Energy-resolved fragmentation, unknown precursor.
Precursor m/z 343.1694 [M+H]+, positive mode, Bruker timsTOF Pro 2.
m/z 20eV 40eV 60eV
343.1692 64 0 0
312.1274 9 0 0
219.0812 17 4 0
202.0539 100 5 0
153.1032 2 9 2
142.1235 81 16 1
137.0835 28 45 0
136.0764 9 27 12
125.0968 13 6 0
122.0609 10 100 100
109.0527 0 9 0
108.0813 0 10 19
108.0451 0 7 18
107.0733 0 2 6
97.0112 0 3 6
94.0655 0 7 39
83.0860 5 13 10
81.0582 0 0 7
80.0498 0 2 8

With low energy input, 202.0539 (C8H12NO3S+) is the prominent product ion; with high energy input, 122.0609 (C7H8NO+) is.
Determine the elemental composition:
C16H26N2O4S
Please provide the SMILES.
CNC(=O)C1CCS(=O)(=O)C12CN(C(=O)CC(C)(C)C1CC1)C2
